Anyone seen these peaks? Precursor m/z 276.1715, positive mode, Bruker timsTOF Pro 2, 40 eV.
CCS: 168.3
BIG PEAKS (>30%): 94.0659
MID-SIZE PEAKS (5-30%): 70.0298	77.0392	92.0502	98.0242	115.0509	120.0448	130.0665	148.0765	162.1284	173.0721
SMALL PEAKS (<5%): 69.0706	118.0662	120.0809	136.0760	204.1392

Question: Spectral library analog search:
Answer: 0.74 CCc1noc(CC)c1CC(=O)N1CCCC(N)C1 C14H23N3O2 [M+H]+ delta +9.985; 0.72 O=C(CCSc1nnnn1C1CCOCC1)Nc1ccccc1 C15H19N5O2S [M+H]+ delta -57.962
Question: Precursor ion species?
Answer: [M+H]+
Question: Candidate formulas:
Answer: C15H21N3O2 (+3.1 ppm), C14H26ClNO2 (-3.6 ppm), C10H22ClN7 (+6.2 ppm), C12H25N3O2S (-9.2 ppm); 9 CHNOPSFCl formulas within 10 ppm
Question: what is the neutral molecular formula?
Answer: C15H21N3O2
Question: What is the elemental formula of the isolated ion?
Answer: C15H22N3O2+
Question: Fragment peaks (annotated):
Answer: 130.0665 C9H8N+, 120.0448 C7H6NO+, 94.0659 C6H8N+
Question: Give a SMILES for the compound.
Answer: NC(=O)NCCC(=O)N(CC1CCC1)c1ccccc1
